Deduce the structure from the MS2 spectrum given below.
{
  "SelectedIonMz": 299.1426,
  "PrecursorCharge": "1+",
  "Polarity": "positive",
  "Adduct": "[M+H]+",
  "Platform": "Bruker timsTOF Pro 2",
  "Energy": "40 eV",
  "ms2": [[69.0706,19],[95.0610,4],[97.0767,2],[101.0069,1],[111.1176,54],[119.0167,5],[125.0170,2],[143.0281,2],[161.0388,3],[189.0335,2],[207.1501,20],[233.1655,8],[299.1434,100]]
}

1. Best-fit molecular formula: C14H22N2O3S
2. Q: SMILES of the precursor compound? CC1(C)CCC(c2nc(C3CCS(=O)(=O)C3)no2)CC1
3. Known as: 3-[5-(4,4-dimethylcyclohexyl)-1,2,4-oxadiazol-3-yl]-1lambda6-thiolane-1,1-dione
